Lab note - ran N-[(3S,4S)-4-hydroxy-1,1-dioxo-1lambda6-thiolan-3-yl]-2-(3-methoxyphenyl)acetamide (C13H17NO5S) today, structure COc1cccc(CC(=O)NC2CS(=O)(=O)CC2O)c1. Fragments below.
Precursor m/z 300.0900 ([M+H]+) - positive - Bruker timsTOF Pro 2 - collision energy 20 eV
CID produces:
**ABUNDANT (above 30% of base peak)** 152.039 [C4H10NO3S+] 121.066 [C8H9O+]
**LESS ABUNDANT (5-30%)** 300.091 [C13H18NO5S+] 282.080 [C13H16NO4S+]
Collision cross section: 169.7
